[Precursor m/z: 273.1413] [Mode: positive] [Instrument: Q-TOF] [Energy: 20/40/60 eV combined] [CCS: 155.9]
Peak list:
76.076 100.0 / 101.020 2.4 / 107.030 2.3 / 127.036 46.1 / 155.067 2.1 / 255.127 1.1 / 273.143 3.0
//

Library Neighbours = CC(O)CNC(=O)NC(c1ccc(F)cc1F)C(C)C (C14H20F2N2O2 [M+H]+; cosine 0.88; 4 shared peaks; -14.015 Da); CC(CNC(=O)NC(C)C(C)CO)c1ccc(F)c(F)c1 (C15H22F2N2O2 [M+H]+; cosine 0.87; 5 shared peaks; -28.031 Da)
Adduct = [M+H]+
Formula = C13H18F2N2O2
Smiles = CC(CO)NC(=O)NCC(C)c1ccc(F)c(F)c1
Name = 1-[2-(3,4-difluorophenyl)propyl]-3-(1-hydroxypropan-2-yl)urea
